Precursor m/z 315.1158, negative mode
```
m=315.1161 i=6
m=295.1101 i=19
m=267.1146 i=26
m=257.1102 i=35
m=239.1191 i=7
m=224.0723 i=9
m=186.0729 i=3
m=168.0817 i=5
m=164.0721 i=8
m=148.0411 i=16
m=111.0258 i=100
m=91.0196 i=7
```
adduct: [M-H]-
candidate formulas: C17H17FN2O3 (+2.4 ppm), C10H14F2N8O2 (+7.3 ppm), C17H20ClF3 (+8.0 ppm), C12H15F3N6O (-9.1 ppm); 54 CHNOPSFCl formulas within 10 ppm
formula: C17H17FN2O3
precursor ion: C17H16FN2O3-
fragments: 295.1101 C17H15N2O3-; 257.1102 C15H14FN2O-; 239.1191 C15H15N2O-; 164.0721 C9H10NO2-; 111.0258 C6H4FO-
name: N-ethyl-3-[2-(2-fluorophenoxy)acetamido]benzamide
smiles: CCNC(=O)c1cccc(NC(=O)COc2ccccc2F)c1
instrument: Bruker timsTOF Pro 2
collision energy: stepped 20/40/60 eV
ccs: 179.8
